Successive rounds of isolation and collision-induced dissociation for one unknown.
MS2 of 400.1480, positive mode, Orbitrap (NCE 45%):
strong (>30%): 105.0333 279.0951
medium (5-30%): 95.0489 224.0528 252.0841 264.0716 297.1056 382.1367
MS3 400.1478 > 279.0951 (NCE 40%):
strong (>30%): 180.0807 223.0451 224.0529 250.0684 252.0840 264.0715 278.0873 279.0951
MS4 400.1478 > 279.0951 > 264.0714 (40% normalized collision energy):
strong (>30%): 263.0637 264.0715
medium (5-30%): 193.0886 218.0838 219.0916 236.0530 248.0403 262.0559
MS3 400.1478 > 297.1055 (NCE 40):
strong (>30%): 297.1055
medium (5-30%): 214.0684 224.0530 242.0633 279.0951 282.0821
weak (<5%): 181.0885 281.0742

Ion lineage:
C24H22N3OS+ -(C7H7NO)-> C17H15N2S+ -(CH3)-> C16H12N2S+
{"adduct": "[M+H]+", "formula": "C24H21N3OS", "class": "Benzenoids > Benzene and substituted derivatives > Benzoic acids and derivatives", "smiles": "CCc1nc(-c2cccc(C)c2)c(-c2ccnc(NC(=O)c3ccccc3)c2)s1"}
